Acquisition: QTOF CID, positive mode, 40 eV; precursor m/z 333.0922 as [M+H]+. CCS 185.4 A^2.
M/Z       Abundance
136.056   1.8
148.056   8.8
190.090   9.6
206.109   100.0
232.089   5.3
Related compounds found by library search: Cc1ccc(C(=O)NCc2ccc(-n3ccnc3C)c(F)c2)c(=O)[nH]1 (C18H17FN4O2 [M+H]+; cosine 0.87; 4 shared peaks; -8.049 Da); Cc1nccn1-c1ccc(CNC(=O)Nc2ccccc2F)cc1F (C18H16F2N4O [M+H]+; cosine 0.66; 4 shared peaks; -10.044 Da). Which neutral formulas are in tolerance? C16H14ClFN4O (+2.7 ppm), C11H21ClO9 (-7.5 ppm), C9H19ClFN4O4P (+9.9 ppm); 87 CHNOPSFCl formulas within 10 ppm. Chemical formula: C16H14ClFN4O. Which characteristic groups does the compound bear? amide; benzene ring; imidazole; aryl fluoride; aryl chloride. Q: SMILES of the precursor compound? Cc1nccn1-c1ccc(CNC(=O)c2cc(Cl)c[nH]2)cc1F.
